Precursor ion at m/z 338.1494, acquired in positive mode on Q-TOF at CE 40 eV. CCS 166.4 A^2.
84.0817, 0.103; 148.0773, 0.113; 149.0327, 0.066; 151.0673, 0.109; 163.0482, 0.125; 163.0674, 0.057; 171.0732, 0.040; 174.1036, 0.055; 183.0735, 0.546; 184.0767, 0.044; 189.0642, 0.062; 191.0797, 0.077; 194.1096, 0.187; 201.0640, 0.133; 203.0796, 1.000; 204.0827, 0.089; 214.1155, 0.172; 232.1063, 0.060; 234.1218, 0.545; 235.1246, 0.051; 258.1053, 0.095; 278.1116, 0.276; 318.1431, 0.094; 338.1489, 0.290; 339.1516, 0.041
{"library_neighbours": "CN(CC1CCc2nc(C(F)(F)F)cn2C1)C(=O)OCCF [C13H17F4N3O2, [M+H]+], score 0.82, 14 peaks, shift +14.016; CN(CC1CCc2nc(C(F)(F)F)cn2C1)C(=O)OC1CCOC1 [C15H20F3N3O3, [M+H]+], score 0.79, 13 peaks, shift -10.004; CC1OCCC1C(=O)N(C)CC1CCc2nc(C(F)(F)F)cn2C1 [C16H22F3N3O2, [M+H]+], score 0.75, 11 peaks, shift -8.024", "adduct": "[M+H]+", "formula": "C14H19F4N3O2", "fragments": "278.1116 C11H15F3N3O2+; 234.1218 C10H15F3N3+; 203.0796 C9H10F3N2+", "name": "3-fluoropropyl N-methyl-N-{[2-(trifluoromethyl)-5H,6H,7H,8H-imidazo[1,2-a]pyridin-6-yl]methyl}carbamate", "smiles": "CN(CC1CCc2nc(C(F)(F)F)cn2C1)C(=O)OCCCF"}
